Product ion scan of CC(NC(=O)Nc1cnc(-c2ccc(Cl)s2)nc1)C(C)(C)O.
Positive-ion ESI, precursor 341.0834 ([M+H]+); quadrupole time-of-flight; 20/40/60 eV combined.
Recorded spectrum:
(86.097 0.054) = C5H12N+, (148.010 0.073), (177.036 0.117), (184.994 0.045), (203.016 0.158), (212.005 0.167) = C8H7ClN3S+, (237.985 1.000) = C9H5ClN3OS+, (341.084 0.212) = C14H18ClN4O2S+.
CCS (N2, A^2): 184.0
